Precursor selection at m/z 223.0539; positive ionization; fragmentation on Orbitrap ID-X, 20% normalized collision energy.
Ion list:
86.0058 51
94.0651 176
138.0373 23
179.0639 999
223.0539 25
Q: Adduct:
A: [M+H]+
Q: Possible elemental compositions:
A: C10H10N2O2S (+1.5 ppm), C7H11FN2O3S (-3.7 ppm), C5H5F3N6O (-4.8 ppm); 8 CHNOPSFCl formulas within 5 ppm
Q: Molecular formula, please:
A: C10H10N2O2S
Q: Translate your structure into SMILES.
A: Cc1cc(C(=O)O)c(C)n1-c1nccs1
